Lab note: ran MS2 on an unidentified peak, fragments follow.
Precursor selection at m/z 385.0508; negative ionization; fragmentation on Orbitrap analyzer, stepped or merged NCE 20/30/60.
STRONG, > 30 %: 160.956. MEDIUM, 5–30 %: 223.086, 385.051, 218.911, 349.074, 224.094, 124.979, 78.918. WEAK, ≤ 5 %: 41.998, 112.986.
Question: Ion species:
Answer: [M-H]-
Question: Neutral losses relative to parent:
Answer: ClH (hydrogen chloride) to 349.074
Question: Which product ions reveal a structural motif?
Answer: 41.998 = cyanate
Question: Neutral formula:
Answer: C20H16Cl2N2O2
Question: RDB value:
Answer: 13
Question: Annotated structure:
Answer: O=C(NCc1ccccn1)c1ccc(COc2cc(Cl)ccc2Cl)cc1
Question: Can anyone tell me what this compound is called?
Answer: 4-[(2,5-dichlorophenoxy)methyl]-N-(pyridin-2-ylmethyl)benzamide
